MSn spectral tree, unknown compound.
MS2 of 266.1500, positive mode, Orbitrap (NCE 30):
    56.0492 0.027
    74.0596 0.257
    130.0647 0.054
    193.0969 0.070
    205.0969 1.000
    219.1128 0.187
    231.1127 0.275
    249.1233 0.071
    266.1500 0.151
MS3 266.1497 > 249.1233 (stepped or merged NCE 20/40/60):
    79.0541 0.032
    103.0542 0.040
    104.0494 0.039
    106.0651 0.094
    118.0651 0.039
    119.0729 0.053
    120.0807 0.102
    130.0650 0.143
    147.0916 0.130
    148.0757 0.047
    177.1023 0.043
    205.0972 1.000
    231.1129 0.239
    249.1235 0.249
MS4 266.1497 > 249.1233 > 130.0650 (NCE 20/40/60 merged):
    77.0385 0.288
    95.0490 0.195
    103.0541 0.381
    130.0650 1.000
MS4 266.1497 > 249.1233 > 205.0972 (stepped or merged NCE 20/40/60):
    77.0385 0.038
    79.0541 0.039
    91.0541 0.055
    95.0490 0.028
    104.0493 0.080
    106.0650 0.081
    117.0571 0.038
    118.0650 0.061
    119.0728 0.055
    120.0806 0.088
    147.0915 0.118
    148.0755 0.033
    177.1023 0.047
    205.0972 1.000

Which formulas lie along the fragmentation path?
C13H20N3O3+ -(H3N)-> C13H17N2O3+ -(C4H9NO3)-> C9H8N+
C13H20N3O3+ -(H3N)-> C13H17N2O3+ -(C2H4O)-> C11H13N2O2+
ADDUCT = [M+H]+
FORMULA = C13H19N3O3
SMILES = NCC(O)CNc1ccc(N2CCOCC2=O)cc1
